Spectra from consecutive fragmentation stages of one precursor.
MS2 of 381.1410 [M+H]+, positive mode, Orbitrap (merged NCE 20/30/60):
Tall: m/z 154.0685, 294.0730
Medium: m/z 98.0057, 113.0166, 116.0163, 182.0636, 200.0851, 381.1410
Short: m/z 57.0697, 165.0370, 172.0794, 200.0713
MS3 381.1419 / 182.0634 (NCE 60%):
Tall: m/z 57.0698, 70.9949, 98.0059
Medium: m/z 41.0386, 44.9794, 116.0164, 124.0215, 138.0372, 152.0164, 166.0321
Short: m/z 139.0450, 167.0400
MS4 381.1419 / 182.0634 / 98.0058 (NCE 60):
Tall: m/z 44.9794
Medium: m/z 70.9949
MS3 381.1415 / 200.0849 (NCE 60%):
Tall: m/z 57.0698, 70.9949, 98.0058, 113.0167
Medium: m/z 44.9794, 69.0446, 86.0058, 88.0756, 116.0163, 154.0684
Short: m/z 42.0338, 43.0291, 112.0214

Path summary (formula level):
C17H25N4O2S2+, minus C8H13N3OS gives C9H12NOS+, minus C5H8O gives C4H4NS+
C17H25N4O2S2+, minus C9H11NOS gives C8H14N3OS+
Formula: C17H24N4O2S2
Deduced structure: c1(CN2CCOCC2)csc(NC(=O)Cc2csc(C(C)(C)C)n2)n1
